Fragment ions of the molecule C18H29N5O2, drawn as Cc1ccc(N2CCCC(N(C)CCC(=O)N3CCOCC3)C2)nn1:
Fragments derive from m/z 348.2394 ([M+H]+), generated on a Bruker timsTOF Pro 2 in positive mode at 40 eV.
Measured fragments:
- 122.0719 (9) C6H8N3+
- 148.0872 (7) C8H10N3+
- 174.1027 (4) C10H12N3+
- 176.1189 (100) C10H14N3+
- 219.1604 (4) C12H19N4+
Collision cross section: 180.2
